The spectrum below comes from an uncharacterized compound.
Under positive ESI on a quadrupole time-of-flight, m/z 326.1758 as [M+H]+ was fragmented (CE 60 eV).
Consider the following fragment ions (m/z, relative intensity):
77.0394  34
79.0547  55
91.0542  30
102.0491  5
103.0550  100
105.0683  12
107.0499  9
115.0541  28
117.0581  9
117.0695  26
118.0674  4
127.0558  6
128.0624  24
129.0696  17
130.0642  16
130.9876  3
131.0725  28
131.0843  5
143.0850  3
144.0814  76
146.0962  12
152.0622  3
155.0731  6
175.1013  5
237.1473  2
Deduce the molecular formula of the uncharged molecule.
C20H23NO3
Name:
3-hydroxy-1-(2-methyl-2-phenylmorpholin-4-yl)-2-phenylpropan-1-one
Which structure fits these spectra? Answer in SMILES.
CC1(c2ccccc2)CN(C(=O)C(CO)c2ccccc2)CCO1
